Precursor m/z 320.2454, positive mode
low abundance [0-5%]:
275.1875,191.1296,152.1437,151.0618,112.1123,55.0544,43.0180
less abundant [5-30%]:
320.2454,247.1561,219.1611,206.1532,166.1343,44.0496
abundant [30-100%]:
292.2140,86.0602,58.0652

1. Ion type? [M+H]+
2. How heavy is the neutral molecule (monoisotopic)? 319.2372
3. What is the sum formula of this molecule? C17H29N5O
4. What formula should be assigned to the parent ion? C17H30N5O+
5. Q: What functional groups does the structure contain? amide, piperidine
6. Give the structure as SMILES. CC1CC(C)CN(c2nnc(C3CCC3)n2CC(=O)N(C)C)C1
7. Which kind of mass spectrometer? Orbitrap ID-X
8. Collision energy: 45% (normalized)
